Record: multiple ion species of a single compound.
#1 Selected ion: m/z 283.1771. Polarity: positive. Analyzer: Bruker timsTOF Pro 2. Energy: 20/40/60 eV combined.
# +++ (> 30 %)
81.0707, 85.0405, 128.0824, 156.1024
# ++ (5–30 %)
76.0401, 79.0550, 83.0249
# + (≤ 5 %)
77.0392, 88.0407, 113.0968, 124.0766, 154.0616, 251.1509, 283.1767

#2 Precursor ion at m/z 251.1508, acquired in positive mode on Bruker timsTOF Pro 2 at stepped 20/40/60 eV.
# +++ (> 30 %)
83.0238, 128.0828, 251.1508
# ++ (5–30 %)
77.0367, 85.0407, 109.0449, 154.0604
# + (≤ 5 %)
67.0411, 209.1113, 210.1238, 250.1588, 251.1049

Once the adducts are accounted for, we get 282.1698 from 283.1771 as [M+H]+; 282.1697 from 251.1508 as [M+H-CH3OH]+.
Formula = C13H22N4O3
Fragments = from the [M+H]+ precursor, 156.1024 C8H14NO2+, 128.0824 C5H10N3O+, 85.0405 C3H5N2O+, 83.0249 C3H3N2O+, 81.0707 C6H9+
Smiles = COC1CCCC(NC(=O)N(C)Cc2nc(C)no2)C1
Name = 1-(3-methoxycyclohexyl)-3-methyl-3-[(3-methyl-1,2,4-oxadiazol-5-yl)methyl]urea
